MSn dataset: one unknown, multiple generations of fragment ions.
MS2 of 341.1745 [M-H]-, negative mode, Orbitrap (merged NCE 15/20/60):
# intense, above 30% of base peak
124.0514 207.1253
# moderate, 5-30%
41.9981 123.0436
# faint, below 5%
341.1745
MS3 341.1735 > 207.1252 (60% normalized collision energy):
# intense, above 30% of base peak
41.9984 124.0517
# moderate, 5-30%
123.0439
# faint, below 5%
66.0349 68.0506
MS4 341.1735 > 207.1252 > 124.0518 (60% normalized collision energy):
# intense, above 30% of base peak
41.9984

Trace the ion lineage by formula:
C17H21N6O2- -(C7H6N2O)-> C10H15N4O- -(C5H9N)-> C5H6N3O-
formula	C17H22N6O2
smiles	O=C(NCc1ccncc1)N1CCC(n2nc(C3CC3)[nH]c2=O)CC1
